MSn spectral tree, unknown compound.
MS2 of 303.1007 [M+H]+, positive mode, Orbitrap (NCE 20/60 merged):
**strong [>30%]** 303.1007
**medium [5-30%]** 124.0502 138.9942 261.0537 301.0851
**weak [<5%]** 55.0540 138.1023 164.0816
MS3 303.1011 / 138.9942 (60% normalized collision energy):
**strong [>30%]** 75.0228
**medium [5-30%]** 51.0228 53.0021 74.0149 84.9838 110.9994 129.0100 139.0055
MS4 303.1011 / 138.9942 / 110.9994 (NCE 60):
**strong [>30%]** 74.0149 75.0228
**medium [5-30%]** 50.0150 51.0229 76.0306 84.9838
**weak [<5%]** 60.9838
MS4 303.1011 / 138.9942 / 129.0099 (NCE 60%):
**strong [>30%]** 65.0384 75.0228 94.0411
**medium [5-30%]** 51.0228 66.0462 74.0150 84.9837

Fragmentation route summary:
C15H16ClN4O+, minus C8H12N4 gives C7H4ClO+, minus CO gives C6H4Cl+
formula	C15H15ClN4O
smiles	c1(Cl)cccc(C(=O)Nc2cnc(N3CCCC3)nc2)c1
name	3-CHLORO-N-[2-(PYRROLIDIN-1-YL)PYRIMIDIN-5-YL]BENZAMIDE
